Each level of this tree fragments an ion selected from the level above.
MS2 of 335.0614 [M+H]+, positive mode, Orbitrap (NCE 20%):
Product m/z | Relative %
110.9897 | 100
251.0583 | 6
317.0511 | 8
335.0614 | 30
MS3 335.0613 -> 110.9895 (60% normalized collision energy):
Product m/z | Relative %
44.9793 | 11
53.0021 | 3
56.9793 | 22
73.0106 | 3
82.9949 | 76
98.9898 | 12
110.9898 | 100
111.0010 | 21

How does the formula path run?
C16H16ClN2O2S+ -(C11H13ClN2O)-> C5H3OS+
{"formula": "C16H15ClN2O2S", "smiles": "O=C(NCC1CC(=O)N(c2ccc(Cl)cc2)C1)c1cccs1"}
